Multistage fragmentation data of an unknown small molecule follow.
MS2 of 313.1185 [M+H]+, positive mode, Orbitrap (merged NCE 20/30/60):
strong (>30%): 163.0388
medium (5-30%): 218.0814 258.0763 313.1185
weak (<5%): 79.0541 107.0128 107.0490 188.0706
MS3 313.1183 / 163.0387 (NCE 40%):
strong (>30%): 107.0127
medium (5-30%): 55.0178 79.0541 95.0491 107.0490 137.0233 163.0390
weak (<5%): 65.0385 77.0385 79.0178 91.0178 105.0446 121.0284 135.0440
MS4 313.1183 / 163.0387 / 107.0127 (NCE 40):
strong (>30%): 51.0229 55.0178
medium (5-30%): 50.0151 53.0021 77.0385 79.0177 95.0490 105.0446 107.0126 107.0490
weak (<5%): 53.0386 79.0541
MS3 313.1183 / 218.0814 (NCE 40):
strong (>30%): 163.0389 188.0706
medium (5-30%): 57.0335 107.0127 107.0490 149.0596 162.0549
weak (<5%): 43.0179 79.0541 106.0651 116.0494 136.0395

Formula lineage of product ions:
C17H17N2O4+, minus C8H10N2O gives C9H7O3+, minus C3H4O gives C6H3O2+
C17H17N2O4+, minus C5H5NO gives C12H12NO3+
Which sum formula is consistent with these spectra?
C17H16N2O4
Elucidated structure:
O=C(c1cccc2c1OCCO2)N1CC(Oc2ccncc2)C1
Which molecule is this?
4-{[1-(2,3-dihydro-1,4-benzodioxine-5-carbonyl)azetidin-3-yl]oxy}pyridine
